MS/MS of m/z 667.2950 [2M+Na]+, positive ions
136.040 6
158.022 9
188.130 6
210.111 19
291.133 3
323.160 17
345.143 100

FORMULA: C16H22N2O5
GROUPS: ester, amide, methoxy, pyridine
SMILES: COC(=O)CCN(CC1CCCO1)C(=O)c1ccc(C)[nH]c1=O
INSTRUMENT: Bruker timsTOF Pro 2
COLLISION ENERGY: stepped 20/40/60 eV
CCS: 244.8
